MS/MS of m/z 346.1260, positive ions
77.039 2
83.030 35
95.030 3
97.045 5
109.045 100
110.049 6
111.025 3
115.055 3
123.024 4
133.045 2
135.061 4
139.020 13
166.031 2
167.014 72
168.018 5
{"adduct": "[M+H]+", "candidate_formulas": "C16H18F3NO4 (-0.2 ppm), C11H19ClF3N5O2 (+2.3 ppm), C19H17F2NO3 (+3.1 ppm), C12H22F3N3OS2 (+8.9 ppm); 70 CHNOPSFCl formulas within 10 ppm", "formula": "C19H17F2NO3", "fragments": "167.014 C8H4FO3+; 135.061 C9H8F+; 123.024 C7H4FO+; 97.045 C6H6F+", "rdbe": "11", "smiles": "O=C(O)c1ccc(C(=O)NC2(Cc3cccc(F)c3)CCC2)c(F)c1", "instrument": "Bruker timsTOF Pro 2", "collision_energy": "60 eV"}
